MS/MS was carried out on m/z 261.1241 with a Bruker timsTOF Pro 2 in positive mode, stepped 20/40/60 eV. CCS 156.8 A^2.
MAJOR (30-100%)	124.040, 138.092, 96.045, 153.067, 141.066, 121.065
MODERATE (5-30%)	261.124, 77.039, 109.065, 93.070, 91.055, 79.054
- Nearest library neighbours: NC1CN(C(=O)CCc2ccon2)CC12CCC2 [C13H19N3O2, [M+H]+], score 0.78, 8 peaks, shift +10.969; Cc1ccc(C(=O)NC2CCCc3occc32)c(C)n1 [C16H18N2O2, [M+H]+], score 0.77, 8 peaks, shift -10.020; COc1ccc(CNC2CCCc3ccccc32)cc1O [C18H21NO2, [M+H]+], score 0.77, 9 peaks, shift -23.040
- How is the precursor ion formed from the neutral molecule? [M+H-H2O]+
- Neutral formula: C14H18N2O4
- What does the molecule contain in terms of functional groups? carboxylic acid; amide; piperidine
- Putative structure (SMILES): Cc1cc(CC(=O)N2CCC3(CC2)CC3C(=O)O)no1
